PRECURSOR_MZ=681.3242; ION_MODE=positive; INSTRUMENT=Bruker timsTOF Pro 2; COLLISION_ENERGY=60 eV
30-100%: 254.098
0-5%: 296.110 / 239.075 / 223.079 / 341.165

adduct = [2M+H]+
neutral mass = 340.1587
formula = C20H21FN2O2
fragments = 254.098 C16H13FNO+
name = 3-[5-fluoro-2-(4-methoxyphenyl)-1H-indol-3-yl]-N,N-dimethylpropanamide
smiles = COc1ccc(-c2[nH]c3ccc(F)cc3c2CCC(=O)N(C)C)cc1
